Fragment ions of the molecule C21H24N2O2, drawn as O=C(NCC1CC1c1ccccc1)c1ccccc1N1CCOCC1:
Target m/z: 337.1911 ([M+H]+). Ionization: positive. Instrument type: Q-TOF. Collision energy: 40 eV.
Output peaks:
[144.081,999]; [160.076,564]; [190.087,481]; [132.082,323]; [146.061,316]; [105.034,282]; [91.055,168]; [172.077,137]; [131.086,135]; [118.065,119]; [117.070,114]; [117.058,92]
